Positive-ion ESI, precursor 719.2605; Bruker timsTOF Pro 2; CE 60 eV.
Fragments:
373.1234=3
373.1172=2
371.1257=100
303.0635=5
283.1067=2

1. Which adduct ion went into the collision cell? [2M+Na]+
2. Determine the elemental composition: C17H21ClN4O2
3. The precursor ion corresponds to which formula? C34H42Cl2N8NaO4+
